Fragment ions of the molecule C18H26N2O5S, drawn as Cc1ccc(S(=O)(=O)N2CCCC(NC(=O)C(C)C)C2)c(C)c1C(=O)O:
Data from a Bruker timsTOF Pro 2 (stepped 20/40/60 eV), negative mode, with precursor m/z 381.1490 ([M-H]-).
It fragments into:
m/e	relative abundance	Annotation
381.1494	0.47	C18H25N2O5S-
337.1597	1.00	C17H25N2O3S-
184.0443	0.25	C8H10NO2S-
169.1347	0.59	C9H17N2O-
169.0331	0.33	C8H9O2S-
167.1189	0.06	C9H15N2O-
105.0711	0.07	C8H9-
86.0611	0.19	C4H8NO-
